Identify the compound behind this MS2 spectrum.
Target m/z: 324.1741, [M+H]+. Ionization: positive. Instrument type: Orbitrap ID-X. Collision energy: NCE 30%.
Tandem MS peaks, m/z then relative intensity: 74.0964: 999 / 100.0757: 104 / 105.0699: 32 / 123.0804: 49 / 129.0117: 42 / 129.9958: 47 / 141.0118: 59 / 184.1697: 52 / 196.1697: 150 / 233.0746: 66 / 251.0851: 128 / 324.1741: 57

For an [M+H]+ ion, the uncharged species has mass 324.1741 - 1.0073 = 323.1668 Da.
13 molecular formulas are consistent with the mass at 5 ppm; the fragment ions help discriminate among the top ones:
C16H25N3O2S +0.2 ppm, 100%
C15H27ClFNO3 +1.5 ppm, 85%
C13H26FN3O3S -3.3 ppm, 84%
C14H30NO3PS -4.9 ppm, 81%
Consensus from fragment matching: C16H25N3O2S (+0.2 ppm error, RDBE 6).
Given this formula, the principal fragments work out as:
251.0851 C12H15N2O2S+, loss of diethylamine (C4H11N)
233.0746 C12H13N2OS+, loss of C4H13NO
196.1697 C12H22NO+, loss of C4H4N2OS
184.1697 C11H22NO+, loss of C5H4N2OS
141.0118 C5H5N2OS+, loss of C11H21NO
100.0757 C5H10NO+, loss of C11H16N2OS
74.0964 C4H12N+, loss of C12H14N2O2S
Product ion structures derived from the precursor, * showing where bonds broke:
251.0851 *C(=O)CCC1CCN(C(=O)c2ccsn2)CC1
196.1697 *CCC(CC*)CCC(=O)N(CC)CC
100.0757 *C(=O)N(CC)CC
74.0964 *N(CC)CC
Record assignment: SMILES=CCN(CC)C(=O)CCC1CCN(C(=O)c2ccsn2)CC1; formula=C16H25N3O2S
